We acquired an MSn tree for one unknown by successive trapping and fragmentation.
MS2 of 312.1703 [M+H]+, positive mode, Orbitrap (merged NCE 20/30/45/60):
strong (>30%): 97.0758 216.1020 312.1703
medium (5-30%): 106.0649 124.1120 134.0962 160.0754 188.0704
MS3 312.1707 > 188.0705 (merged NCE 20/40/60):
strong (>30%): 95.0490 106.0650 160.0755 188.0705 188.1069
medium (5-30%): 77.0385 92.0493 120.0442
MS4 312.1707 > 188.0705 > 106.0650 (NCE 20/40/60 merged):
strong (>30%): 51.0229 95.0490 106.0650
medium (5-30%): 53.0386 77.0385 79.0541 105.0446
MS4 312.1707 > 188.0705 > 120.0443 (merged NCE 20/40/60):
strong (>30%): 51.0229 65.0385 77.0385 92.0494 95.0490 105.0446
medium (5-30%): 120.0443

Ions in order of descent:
C18H22N3O2+ -(C7H12N2)-> C11H10NO2+ -(C4H2O2)-> C7H8N+
C18H22N3O2+ -(C7H12N2)-> C11H10NO2+ -(C4H4O)-> C7H6NO+
{"formula": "C18H21N3O2", "smiles": "CCc1ccc(N2C(=O)CC(Cn3nc(C)cc3C)C2=O)cc1", "name": "3-[(3,5-dimethylpyrazol-1-yl)methyl]-1-(4-ethylphenyl)pyrrolidine-2,5-dione"}
